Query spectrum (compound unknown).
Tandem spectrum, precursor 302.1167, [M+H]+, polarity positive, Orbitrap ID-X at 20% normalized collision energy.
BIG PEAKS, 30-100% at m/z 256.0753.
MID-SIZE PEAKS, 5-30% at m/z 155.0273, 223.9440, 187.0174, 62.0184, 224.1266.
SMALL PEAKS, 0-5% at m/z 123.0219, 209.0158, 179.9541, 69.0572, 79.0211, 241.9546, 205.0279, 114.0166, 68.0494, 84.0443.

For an [M+H]+ ion, the uncharged species has mass 302.1167 - 1.0073 = 301.1094 Da.
Got 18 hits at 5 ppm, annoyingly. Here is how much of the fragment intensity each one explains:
C12H19N3O4S -0.7 ppm, 80%
C10H21FNO6P +1.2 ppm, 72%
C7H20ClN7O2S +2.2 ppm, 74%
Going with C12H19N3O4S here - most fragments fit it, -0.7 ppm off, RDBE 5.
Taking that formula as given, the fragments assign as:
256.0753 C10H14N3O3S+, loss of ethanol (C2H6O)
187.0174 C6H7N2O3S+, loss of C6H13NO
69.0572 C4H7N+, loss of C8H13N2O4S
Putative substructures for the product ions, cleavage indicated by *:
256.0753 *C(=O)c1c(S(=O)(=O)N2CCCC2)nn(C)c1C
187.0174 *C(=O)c1c(S(*)(=O)=O)nn(C)c1C
69.0572 *N1CCCC1
The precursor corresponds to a C12H19N3O4S species with structure CCOC(=O)c1c(S(=O)(=O)N2CCCC2)nn(C)c1C.
